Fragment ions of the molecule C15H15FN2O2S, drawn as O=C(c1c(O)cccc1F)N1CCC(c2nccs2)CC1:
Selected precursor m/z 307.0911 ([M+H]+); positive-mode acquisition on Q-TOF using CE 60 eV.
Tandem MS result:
139.020:100[C7H4FO2+] 83.030:61[C5H4F+] 152.054:40 82.066:19[C5H8N+] 124.022:16 137.030:16 111.025:15[C6H4FO+] 86.007:12 136.022:12 123.015:11 98.006:9 126.038:8[C6H8NS+] 169.081:7 167.065:7 94.066:7 95.074:7[C6H9N+] 80.050:4 150.038:3 93.058:3[C6H7N+] 118.066:3
Collision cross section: 163.1
